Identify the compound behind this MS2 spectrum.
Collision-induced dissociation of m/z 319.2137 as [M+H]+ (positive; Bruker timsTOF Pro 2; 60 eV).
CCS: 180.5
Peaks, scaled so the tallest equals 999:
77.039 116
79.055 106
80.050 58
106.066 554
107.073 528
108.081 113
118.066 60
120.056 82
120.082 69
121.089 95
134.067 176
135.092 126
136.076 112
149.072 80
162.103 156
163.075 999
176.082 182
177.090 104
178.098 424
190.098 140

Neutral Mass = 318.2056
Precursor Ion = C17H27N4O2+
Fragments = 190.098 C10H12N3O+; 178.098 C9H12N3O+; 176.082 C9H10N3O+; 162.103 C9H12N3+; 121.089 C8H11N+; 108.081 C7H10N+; 107.073 C7H9N+; 106.066 C7H8N+
Formula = C17H26N4O2
Rdbe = 7
Groups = amide, pyridine, pyrazole
Smiles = Cc1cc(C)c2c(OCC(=O)N(C(C)C)C(C)C)nn(C)c2n1
